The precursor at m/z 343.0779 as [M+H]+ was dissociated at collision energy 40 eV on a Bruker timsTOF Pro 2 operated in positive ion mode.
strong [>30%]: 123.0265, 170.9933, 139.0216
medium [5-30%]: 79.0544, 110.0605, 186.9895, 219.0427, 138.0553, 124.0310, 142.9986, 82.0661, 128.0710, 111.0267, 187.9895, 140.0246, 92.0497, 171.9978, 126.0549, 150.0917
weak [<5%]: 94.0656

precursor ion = C14H19N2O4S2+
formula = C14H18N2O4S2
smiles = CSc1ccc(S(=O)(=O)N2CC3(CC(O)CNC3=O)C2)cc1
